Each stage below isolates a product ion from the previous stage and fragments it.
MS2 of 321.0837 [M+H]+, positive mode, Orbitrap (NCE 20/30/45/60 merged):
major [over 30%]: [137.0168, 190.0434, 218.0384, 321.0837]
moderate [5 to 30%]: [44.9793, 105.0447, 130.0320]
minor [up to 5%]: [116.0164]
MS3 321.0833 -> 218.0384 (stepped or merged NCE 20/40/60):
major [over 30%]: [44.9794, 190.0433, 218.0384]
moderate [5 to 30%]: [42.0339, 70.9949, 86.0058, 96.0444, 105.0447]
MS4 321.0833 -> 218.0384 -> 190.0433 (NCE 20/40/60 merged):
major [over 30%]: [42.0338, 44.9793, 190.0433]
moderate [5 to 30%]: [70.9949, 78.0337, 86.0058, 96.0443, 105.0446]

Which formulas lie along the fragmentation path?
C14H17N4OS2+ -(C4H9NS)-> C10H8N3OS+ -(CO)-> C9H8N3S+
So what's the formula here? C14H16N4OS2
Identify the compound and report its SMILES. Cc1nc(Nc2ccccn2)sc1C(=O)N1CCSCC1
Identify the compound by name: N-[4-METHYL-5-(THIOMORPHOLINE-4-CARBONYL)-1,3-THIAZOL-2-YL]PYRIDIN-2-AMINE
